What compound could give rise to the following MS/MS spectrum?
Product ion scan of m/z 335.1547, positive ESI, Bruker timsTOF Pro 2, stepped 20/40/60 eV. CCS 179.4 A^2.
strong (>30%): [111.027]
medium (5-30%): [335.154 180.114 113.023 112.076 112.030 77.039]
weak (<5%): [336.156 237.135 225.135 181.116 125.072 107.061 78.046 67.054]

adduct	[M+H]+
neutral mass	334.1463
formula	C16H22N4O2S
groups	amide; tertiary amine; morpholine; thiophene; pyrazole
smiles	Cc1ccc(CNC(=O)CN2CCOC(Cn3cccn3)C2)s1
